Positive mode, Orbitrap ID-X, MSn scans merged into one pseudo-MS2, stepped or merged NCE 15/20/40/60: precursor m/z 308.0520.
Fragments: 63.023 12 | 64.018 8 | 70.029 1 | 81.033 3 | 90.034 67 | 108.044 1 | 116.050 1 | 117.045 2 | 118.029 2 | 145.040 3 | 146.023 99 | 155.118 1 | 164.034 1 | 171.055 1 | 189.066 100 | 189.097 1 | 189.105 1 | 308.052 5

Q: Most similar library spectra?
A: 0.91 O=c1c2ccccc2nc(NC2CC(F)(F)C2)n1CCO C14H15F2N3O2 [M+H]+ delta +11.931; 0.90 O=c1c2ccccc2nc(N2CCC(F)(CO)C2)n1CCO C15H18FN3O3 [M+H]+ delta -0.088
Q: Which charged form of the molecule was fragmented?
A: [M+H]+
Q: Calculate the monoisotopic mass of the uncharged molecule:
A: 307.0449
Q: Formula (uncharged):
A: C13H13N3O2S2
Q: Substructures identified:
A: thioether, benzene ring, pyrimidine
Q: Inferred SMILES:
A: O=c1[nH]c2ccccc2c(=O)n1CCSC1=NCCS1
Q: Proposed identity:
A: 3-[2-(4,5-dihydro-1,3-thiazol-2-ylsulfanyl)ethyl]-2,4(1H,3H)-quinazolinedione
